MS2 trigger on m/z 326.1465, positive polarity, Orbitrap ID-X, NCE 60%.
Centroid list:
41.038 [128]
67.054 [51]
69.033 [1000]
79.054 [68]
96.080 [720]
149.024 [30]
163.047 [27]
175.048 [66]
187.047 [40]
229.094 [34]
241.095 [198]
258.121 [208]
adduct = [M+H]+
neutral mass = 325.1402
precursor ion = C16H19F3N3O+
fragments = 258.121 C12H15F3N3+, 241.095 C12H12F3N2+, 175.048 C7H6F3N2+, 96.080 C6H10N+, 79.054 C6H7+, 69.033 C4H5O+, 67.054 C5H7+, 41.038 C3H5+
formula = C16H18F3N3O
rdbe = 8
smiles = O=C(C1CC1)N1CCC2CN(c3ccc(C(F)(F)F)cn3)CC21
